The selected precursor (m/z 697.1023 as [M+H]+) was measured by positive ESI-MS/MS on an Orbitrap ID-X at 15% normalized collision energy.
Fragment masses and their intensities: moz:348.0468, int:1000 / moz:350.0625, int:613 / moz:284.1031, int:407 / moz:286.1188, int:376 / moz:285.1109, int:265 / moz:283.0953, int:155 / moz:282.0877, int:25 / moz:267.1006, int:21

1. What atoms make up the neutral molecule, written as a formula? C30H28N6O6S4
2. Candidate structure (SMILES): CN1C(=O)C23CC4(C56CC78SSC(CO)(C(=O)N7C5Nc5ccccc56)N(C)C8=O)c5ccccc5NC4N2C(=O)C1(CO)SS3
3. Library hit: Chaetocin
